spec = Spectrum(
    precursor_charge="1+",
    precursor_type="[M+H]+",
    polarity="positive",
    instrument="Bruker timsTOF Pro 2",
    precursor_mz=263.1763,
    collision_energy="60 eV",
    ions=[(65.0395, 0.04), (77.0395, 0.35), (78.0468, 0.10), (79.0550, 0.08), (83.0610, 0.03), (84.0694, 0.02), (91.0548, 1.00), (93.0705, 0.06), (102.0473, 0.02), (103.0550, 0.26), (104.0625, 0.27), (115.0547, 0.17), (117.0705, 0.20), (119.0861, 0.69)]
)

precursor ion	C15H23N2O2+
diagnostic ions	91.0548 = benzyl/tropylium; 77.0395 = phenyl
formula	C15H22N2O2
groups	carboxylic acid; tertiary amine; benzene ring; piperazine
smiles	c1(CN2CCN(CC(=O)O)CC2)c(C)cccc1C
